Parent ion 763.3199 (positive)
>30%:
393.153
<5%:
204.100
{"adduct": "[2M+Na]+", "formula": "C19H22N4O4", "precursor_ion": "C38H44N8NaO8+", "fragments": "393.153 C19H22N4NaO4+", "smiles": "c1(-c2ccco2)cc(NC(=O)N(Cc2ccco2)CC2CCCO2)n(C)n1", "name": "3-[3-(furan-2-yl)-1-methyl-1H-pyrazol-5-yl]-1-[(furan-2-yl)methyl]-1-[(oxolan-2-yl)methyl]urea", "instrument": "Bruker timsTOF Pro 2", "collision_energy": "stepped 20/40/60 eV", "ccs": "266.2"}
